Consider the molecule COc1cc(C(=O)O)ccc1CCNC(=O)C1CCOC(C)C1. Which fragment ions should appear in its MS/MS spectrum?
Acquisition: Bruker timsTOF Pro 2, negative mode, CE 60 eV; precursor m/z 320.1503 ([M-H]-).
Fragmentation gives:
STRONG (> 30 %) at m/z 98.0598, 106.0436, 135.0686.
MEDIUM (5–30 %) at m/z 91.0547, 118.0402, 119.0508, 122.0610, 136.0381, 142.0870.
